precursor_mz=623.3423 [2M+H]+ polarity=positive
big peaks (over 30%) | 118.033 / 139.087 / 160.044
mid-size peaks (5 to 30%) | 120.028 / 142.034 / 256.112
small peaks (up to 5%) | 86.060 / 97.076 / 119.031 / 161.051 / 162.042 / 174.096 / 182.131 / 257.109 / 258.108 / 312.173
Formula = C15H25N3O2S
Smiles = Cc1n[nH]c(C)c1C1COCCN1C(=O)CSC(C)(C)C
Name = 2-(tert-butylsulfanyl)-1-[3-(3,5-dimethyl-1H-pyrazol-4-yl)morpholin-4-yl]ethan-1-one
Instrument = Bruker timsTOF Pro 2
Collision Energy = 60 eV
Ccs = 248.9
